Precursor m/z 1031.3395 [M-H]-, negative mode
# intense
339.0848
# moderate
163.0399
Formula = C49H60O24
Fragments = 163.0399 C9H7O3-
Diagnostic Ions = 163.0399 = coumarate
Smiles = CC(=O)OC1C(C)OC(OC2C(C)OC(OC3C(C)OC(c4c(O)cc(OC5OC(CO)C(O)C5O)c(C(=O)CCc5ccc(O)cc5)c4O)C(O)C3O)C(O)C2OC(=O)C=Cc2ccc(O)cc2)C(O)C1O
Instrument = Orbitrap ID-X
Collision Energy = NCE 20
